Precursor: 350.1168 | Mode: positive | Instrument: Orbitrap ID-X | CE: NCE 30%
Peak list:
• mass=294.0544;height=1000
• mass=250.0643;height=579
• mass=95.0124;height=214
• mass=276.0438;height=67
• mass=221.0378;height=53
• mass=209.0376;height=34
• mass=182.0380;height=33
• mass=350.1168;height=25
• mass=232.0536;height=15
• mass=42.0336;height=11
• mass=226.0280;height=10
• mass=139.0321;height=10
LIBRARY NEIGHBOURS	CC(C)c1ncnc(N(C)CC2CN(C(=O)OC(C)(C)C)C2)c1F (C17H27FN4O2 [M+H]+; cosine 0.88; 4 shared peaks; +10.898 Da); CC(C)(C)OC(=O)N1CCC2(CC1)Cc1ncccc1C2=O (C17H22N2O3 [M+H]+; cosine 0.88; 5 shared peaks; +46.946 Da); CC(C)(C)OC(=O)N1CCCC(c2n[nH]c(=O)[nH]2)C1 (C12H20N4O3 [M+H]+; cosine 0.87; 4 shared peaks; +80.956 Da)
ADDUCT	[M+H]+
CANDIDATE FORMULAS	C16H19N3O4S (-0.3 ppm), C10H18F3N3O7 (-0.5 ppm), C13H26ClF2NOS2 (-4.9 ppm); 46 CHNOPSFCl formulas within 5 ppm
FORMULA	C16H19N3O4S
PRECURSOR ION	C16H20N3O4S+
NEUTRAL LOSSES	C4H8 (butene) to 294.0544, C5H8O2 (a Boc group, as isobutene + CO2) to 250.0643
GROUPS	amide, carbamate, furan, thiazole
SMILES	CC(C)(C)OC(=O)N1CCc2nc(NC(=O)c3ccoc3)sc2C1
